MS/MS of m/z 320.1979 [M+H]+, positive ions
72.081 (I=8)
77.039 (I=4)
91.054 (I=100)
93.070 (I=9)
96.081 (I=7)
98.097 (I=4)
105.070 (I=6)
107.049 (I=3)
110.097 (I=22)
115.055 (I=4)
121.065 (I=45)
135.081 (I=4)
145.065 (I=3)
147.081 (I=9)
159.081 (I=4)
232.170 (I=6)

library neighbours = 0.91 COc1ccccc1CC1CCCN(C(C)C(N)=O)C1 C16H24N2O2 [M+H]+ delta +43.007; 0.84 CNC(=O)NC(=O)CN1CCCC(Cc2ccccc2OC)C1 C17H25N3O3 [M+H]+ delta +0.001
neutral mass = 319.1896
formula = C17H25N3O3
fragments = 121.065 C8H9O+; 110.097 C7H12N+; 91.054 C7H7+
smiles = COc1ccccc1CC1CCCN(C(C)C(=O)NC(N)=O)C1
instrument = Bruker timsTOF Pro 2
collision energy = 60 eV
